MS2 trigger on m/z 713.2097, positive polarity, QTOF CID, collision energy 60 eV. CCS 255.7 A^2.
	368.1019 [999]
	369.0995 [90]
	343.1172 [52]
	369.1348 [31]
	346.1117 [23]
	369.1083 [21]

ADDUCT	[2M+Na]+
FORMULA	C15H18F3N3OS
RDBE	7
